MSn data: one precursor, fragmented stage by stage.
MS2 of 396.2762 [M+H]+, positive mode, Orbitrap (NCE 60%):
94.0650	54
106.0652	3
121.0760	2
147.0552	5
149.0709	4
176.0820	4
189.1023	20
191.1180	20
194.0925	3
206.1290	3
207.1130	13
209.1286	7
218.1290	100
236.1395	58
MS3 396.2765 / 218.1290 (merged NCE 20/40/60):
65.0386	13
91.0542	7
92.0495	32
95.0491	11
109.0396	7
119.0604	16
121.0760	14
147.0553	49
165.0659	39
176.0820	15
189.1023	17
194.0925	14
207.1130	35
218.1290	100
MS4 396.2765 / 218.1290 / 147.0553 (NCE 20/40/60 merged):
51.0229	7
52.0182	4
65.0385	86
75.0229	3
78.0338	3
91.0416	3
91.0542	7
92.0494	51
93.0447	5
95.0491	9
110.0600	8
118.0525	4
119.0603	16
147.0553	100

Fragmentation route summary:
C23H34N5O+, minus C11H18N2 gives C12H16N3O+, minus C4H9N gives C8H7N2O+
Formula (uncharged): C23H33N5O
Translate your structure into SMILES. CCCn1nc(C(=O)N2CCCCC2)c2c1CCC(NCCc1ccncc1)C2
